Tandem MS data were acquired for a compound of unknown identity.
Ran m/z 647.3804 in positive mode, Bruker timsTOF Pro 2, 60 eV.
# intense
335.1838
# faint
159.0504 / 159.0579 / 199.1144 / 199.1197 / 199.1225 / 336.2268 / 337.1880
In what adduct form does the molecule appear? [2M+Na]+. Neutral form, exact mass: 312.1950. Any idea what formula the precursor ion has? C36H48N8NaO2+. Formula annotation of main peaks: 335.1838 C18H24N4NaO+; 199.1225 C13H15N2+. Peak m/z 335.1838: C18H24N4NaO+. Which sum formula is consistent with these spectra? C18H24N4O. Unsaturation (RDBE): 9. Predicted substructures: amide; aniline nitrogen; benzene ring; pyrazole. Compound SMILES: Cc1cc(C)n(CC(=O)N2c3ccccc3N(C)CCC2C)n1.
